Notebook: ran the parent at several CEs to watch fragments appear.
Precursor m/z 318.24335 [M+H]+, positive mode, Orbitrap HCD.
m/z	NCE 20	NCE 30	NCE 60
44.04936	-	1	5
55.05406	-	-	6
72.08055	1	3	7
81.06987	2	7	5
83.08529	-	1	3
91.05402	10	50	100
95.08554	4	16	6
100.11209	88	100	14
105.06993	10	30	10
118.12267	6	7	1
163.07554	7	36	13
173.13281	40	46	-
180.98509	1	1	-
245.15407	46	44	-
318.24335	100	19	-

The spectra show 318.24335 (C20H32NO2+) as the strongest signal at low energy, with 91.05402 (C7H7+) taking its place at high energy.
Question: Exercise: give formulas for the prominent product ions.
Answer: 245.15407 C16H21O2+, 173.13281 C13H17+, 163.07554 C10H11O2+, 105.06993 C8H9+, 100.11209 C6H14N+, 95.08554 C7H11+, 91.05402 C7H7+
Question: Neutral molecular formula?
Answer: C20H31NO2
Question: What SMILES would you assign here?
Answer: CCN(CC)CCOC(=O)C(c1ccccc1)C1CCCCC1
Question: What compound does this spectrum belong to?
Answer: drofenine
